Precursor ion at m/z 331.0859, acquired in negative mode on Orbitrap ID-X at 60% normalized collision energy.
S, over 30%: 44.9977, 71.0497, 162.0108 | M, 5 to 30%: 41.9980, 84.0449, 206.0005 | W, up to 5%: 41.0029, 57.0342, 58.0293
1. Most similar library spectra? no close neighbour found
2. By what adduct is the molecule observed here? [M-H]-
3. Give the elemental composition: C17H17ClN2O3
4. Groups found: carboxylic acid; amide; benzene ring; pyridine; piperidine; aryl chloride
5. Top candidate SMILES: CC1(C(=O)O)CCCN(C(=O)c2ccc(Cl)c3cccnc23)C1
